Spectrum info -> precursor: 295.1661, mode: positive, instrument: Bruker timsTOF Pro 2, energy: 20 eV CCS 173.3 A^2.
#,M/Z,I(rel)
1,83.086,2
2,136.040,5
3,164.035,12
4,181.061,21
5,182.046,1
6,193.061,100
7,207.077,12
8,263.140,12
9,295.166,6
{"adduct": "[M+H]+", "neutral_mass": "294.1580", "candidate_formulas": "C15H28ClFS (+1.3 ppm), C15H22N2O4 (+2.9 ppm), C15H22F4O (-6.3 ppm), C8H19FN8O3 (+8.2 ppm); 22 CHNOPSFCl formulas within 10 ppm", "formula": "C15H22N2O4", "smiles": "COC(CNC(=O)c1ccc(C(=O)O)c(C)n1)C(C)(C)C"}
